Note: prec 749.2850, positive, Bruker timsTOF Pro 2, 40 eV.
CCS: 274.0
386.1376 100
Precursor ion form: [2M+Na]+. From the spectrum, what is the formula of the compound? C22H21NO4. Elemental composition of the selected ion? C44H42N2NaO8+.
